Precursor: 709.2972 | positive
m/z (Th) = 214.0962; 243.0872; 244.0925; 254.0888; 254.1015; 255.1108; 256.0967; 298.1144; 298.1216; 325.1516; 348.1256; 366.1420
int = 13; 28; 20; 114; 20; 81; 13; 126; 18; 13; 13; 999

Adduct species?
[2M+Na]+
Suggest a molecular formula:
C18H21N3O4
Predicted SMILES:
O=C(CC1CCCO1)Nc1ccc(OCc2noc(C3CC3)n2)cc1
Instrument:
Bruker timsTOF Pro 2
Collision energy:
60 eV
CCS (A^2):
258.1
